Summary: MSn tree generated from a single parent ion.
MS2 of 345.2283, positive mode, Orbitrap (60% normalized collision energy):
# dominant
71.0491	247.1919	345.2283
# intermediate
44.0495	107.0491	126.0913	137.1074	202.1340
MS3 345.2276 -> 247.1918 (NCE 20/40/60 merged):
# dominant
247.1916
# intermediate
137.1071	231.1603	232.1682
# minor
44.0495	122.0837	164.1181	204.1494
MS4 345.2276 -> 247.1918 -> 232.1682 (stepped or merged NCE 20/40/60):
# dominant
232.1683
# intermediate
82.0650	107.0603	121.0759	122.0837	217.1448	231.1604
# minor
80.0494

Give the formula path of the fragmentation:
C19H29N4O2+ -(C5H6O2)-> C14H23N4+ -(CH3)-> C13H20N4+
adduct: [M+H]+
formula: C19H28N4O2
smiles: CC(C)(C)c1ccc(N2CC3CN(C(=O)C4CCCO4)CC3C2)nn1
